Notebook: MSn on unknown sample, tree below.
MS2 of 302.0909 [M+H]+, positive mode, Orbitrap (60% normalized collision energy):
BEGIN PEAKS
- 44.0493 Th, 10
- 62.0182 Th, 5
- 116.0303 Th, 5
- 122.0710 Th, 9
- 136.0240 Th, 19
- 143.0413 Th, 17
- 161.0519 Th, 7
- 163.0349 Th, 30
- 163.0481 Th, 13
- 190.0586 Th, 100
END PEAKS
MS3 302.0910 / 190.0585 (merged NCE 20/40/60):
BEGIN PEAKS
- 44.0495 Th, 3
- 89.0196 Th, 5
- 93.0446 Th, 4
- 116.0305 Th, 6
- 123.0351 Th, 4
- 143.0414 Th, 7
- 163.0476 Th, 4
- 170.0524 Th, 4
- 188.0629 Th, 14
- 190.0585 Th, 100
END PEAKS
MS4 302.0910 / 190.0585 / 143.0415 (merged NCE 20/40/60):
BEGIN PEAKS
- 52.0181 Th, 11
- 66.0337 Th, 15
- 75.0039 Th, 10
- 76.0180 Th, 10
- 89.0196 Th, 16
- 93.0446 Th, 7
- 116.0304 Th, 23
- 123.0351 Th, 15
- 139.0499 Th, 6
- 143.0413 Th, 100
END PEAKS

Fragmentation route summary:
C13H12F4N3O+, minus C6H5FO gives C7H7F3N3+, minus CH2FN gives C6H5F2N2+
1. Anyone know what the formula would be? C13H11F4N3O
2. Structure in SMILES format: Fc1ccc(OCCNc2cc(C(F)(F)F)ncn2)cc1
